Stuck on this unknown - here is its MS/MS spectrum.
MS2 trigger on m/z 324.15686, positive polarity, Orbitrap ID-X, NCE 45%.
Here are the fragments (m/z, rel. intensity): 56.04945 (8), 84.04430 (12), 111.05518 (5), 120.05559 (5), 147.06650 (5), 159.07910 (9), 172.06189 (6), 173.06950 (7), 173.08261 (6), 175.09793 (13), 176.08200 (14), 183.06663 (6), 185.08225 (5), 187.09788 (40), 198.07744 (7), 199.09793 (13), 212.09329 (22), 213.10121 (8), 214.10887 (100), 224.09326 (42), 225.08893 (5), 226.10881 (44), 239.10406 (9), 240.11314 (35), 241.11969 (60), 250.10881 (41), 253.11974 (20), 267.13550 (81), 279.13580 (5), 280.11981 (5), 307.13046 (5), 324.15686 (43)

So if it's [M+H]+, the molecule itself is 324.15686 - 1.0073 = 323.1496 Da.
A 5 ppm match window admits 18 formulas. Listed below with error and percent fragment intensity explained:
C16H17N7O +0.4 ppm, 100%
C12H22FN3O6 +1.0 ppm, 79%
C13H26FN3OS2 -1.7 ppm, 84%
The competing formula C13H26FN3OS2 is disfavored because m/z 175.09793, explained by C16H17N7O as C9H11N4+, is not a subformula ion of it.
The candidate C16H17N7O wins on explained fragment intensity; error +0.4 ppm, RDBE 12.
Assign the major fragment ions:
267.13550 C14H15N6+, loss of C2H3NO
253.11974 C13H13N6+, loss of C3H5NO
250.10881 C14H12N5+, loss of C2H6N2O
241.11969 C12H13N6+, loss of C4H5NO
224.09326 C12H10N5+, loss of C4H8N2O
175.09793 C9H11N4+, loss of C7H7N3O
84.04430 C4H6NO+, loss of C12H12N6
Note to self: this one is O=C1NCCC1n1cc(Nc2nccn3nc(C4CC4)cc23)cn1, C16H17N7O.
Mirror-image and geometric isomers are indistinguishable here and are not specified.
